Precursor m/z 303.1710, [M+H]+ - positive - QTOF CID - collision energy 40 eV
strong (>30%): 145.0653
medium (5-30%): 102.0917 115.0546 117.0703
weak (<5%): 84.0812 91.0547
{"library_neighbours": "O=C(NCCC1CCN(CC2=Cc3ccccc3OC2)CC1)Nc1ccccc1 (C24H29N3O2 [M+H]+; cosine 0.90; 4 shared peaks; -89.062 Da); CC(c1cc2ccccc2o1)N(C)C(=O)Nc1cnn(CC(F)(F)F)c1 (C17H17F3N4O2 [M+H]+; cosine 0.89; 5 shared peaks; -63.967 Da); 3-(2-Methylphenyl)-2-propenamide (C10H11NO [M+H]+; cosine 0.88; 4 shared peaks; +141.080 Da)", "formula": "C17H22N2O3", "diagnostic_ions": "91.0547 = benzyl/tropylium", "groups": "amide, alcohol, benzene ring, pyrrolidine", "smiles": "C(O)C1CCN(C(=O)CNC(=O)c2ccc3c(c2)CCC3)C1"}
